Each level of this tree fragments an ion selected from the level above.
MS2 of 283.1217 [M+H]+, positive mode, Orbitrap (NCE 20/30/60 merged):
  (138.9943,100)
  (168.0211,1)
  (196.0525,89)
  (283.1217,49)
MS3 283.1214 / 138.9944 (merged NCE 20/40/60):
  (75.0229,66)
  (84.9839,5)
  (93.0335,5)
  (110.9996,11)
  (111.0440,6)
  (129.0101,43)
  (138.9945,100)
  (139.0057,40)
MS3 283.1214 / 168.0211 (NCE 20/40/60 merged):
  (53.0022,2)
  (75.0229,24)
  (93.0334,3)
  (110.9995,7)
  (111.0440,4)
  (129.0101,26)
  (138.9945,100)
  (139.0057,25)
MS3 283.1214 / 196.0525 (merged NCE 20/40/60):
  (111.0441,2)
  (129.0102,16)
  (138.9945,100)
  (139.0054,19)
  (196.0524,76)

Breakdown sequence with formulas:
C14H20ClN2O2+, minus C7H16N2O gives C7H4ClO+
C14H20ClN2O2+, minus C6H13NO gives C8H7ClNO+
C14H20ClN2O2+, minus C4H9NO gives C10H11ClNO+
Formula	C14H19ClN2O2
Class	Benzenoids > Benzene and substituted derivatives > Benzoic acids and derivatives
Smiles	C(=O)(NCCCN1CCOCC1)c1ccc(Cl)cc1
Name	Eprobemide
